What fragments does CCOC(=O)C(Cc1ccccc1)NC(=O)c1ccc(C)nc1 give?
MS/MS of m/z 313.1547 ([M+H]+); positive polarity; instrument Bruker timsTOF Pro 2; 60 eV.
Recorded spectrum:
High, 30-100%: m/z 93.057 [C6H7N+]
Mid, 5-30%: m/z 78.034 [C5H4N+] / 92.049 [C6H6N+] / 120.044 [C7H6NO+] / 148.063 [C8H8N2O+]
Low, 0-5%: m/z 65.038 / 66.046 / 91.054 [C7H7+] / 118.065 [C8H8N+] / 119.073 [C8H9N+] / 120.068 [C7H8N2+] / 122.060 [C7H8NO+] / 194.096 / 209.084 [C14H11NO+] / 210.091 [C14H12NO+] / 212.108
Ion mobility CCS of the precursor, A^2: 180.2
